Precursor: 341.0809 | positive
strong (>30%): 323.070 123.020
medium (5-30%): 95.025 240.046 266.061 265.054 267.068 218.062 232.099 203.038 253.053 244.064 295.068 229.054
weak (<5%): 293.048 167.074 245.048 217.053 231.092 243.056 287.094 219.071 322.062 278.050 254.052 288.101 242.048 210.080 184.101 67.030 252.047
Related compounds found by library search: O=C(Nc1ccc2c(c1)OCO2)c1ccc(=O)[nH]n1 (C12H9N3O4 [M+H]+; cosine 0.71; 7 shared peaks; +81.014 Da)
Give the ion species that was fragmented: [M+H]+
Formulas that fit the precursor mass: C11H14F6O5 (-2.7 ppm), C17H13ClN4O2 (+2.7 ppm), C10H20F3O5PS (+4.4 ppm); 116 CHNOPSFCl formulas within 10 ppm
Which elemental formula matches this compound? C17H13ClN4O2
Determine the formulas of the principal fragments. 323.070 C17H12ClN4O+; 123.020 C5H3N2O2+; 95.025 C4H3N2O+
Contained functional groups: amide; aniline nitrogen; benzene ring; aryl chloride
Annotation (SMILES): O=C(Nc1ccc(Cl)cc1Nc1ccccc1)c1ccc(=O)[nH]n1
Which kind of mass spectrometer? Bruker timsTOF Pro 2
Which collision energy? 40 eV
Collision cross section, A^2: 180.6
